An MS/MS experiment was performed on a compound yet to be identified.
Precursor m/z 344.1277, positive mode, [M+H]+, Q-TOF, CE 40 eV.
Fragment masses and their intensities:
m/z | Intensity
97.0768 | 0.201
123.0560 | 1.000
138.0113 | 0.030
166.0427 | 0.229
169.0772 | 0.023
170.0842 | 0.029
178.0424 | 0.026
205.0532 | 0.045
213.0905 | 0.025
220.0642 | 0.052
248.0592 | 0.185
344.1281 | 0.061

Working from [M+H]+: M = 344.1277 - 1.0073 = 343.1204 Da.
Formula: C17H18ClN5O, +1.3 ppm, RDBE 11 (one of 69 candidates at 10 ppm).
Assigned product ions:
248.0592 C12H11ClN3O+, loss of C5H8N2
220.0642 C11H11ClN3+, loss of C6H8N2O
205.0532 C11H10ClN2+, loss of C6H9N3O
123.0560 C6H7N2O+, loss of C11H12ClN3
97.0768 C5H9N2+, loss of C12H10ClN3O
Substructures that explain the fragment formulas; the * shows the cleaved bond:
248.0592 *C(=O)Nc1cnn(-c2cccc(Cl)c2)c1CC
220.0642 *Nc1cnn(-c2cccc(Cl)c2)c1CC
205.0532 *c1cnn(-c2cccc(Cl)c2)c1CC
123.0560 *C(=O)c1cc(C)nn1C
The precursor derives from N-[1-(3-chlorophenyl)-5-ethyl-1H-pyrazol-4-yl]-1,3-dimethyl-1H-pyrazole-5-carboxamide (C17H18ClN5O), SMILES C(C)c1c(NC(=O)c2cc(C)nn2C)cnn1-c1cccc(Cl)c1.
